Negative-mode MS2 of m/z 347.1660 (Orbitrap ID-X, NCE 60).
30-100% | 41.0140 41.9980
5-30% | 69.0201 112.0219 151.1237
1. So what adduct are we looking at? [M-H]-
2. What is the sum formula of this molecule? C16H24N6OS
3. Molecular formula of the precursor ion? C16H23N6OS-
4. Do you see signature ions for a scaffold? 41.9980 = cyanate
5. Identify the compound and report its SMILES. Cc1csc(CCNC(=O)CC2(Cn3cnnn3)CCCCC2)n1
